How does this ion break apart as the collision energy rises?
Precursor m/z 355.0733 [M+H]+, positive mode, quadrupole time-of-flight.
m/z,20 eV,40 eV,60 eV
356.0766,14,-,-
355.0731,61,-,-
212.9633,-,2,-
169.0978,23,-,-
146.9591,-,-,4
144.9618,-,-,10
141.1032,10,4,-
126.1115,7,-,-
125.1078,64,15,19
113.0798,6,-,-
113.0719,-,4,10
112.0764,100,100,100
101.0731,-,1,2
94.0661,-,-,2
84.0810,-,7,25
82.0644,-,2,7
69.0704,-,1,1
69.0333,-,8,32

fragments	141.1032 C7H13N2O+; 125.1078 C7H13N2+; 113.0719 C5H9N2O+; 112.0764 C6H10NO+; 84.0810 C5H10N+; 69.0333 C4H5O+
formula	C15H16Cl2N4O2
smiles	CN(CCN1CCCC1=O)c1nc(-c2cc(Cl)cc(Cl)c2)no1
name	1-(2-{[3-(3,5-dichlorophenyl)-1,2,4-oxadiazol-5-yl](methyl)amino}ethyl)pyrrolidin-2-one
